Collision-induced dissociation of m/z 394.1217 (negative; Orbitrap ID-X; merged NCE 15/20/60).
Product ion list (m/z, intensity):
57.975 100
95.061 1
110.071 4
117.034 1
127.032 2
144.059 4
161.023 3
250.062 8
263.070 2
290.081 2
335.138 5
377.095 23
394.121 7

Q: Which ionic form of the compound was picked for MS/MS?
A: [M-H]-
Q: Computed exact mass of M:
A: 395.1304
Q: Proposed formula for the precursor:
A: C21H20N3O3S-
Q: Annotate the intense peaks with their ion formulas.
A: 377.095 C21H17N2O3S-, 335.138 C20H19N2O3-, 144.059 C5H10N3S-, 57.975 CNS-
Q: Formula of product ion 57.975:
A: CNS-
Q: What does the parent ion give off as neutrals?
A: H3N (ammonia) to 377.095
Q: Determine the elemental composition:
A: C21H21N3O3S
Q: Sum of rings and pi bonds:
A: 13
Q: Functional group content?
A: phenol; benzene ring
Q: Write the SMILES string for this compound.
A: CCC(CC(c1ccccc1)c1c(O)c2ccccc2oc1=O)=NNC(N)=S
